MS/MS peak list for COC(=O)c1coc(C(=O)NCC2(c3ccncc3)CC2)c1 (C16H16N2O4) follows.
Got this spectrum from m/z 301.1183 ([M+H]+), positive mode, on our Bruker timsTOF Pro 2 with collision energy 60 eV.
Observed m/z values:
+++ over 30%: 132.081 [C9H10N+] / 130.066 [C9H8N+] / 118.066 [C8H8N+] / 117.058 [C8H7N+] / 104.050 [C7H6N+]. ++ 5 to 30%: 153.019 [C7H5O4+] / 120.992 [C6HO3+] / 120.081 [C8H10N+] / 115.055 [C9H7+] / 103.055 [C8H7+] / 93.058 [C6H7N+] / 92.998 [C5HO2+] / 91.055 / 90.047 [C7H6+] / 89.039 [C7H5+] / 77.039.
Ion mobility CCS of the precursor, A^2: 176.0
